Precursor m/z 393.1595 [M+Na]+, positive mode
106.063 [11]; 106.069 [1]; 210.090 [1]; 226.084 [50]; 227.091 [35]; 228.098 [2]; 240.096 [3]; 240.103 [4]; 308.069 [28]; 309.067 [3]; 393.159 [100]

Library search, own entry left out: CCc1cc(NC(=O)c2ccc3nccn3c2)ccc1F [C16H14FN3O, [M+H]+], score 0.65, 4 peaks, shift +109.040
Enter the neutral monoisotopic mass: 370.1693
Candidate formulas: C21H23FN2O3 (+2.7 ppm), C15H25F3N2O5 (-3.5 ppm), C12H27ClN6O5 (-7.7 ppm), C11H24ClF5N6 (+8.6 ppm); 72 CHNOPSFCl formulas within 10 ppm
Best-fit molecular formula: C21H23FN2O3
Q: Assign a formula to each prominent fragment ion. 308.069 C16H12FNNaO3+; 227.091 C12H14NNaO2+; 226.084 C12H13NNaO2+; 106.063 C5H9NNa+
What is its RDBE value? 11
Best-matching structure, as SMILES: O=C(COc1ccccc1C(=O)N1CCCCC1)NCc1ccc(F)cc1
MS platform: Bruker timsTOF Pro 2
Collision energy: 40 eV
CCS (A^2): 198.9
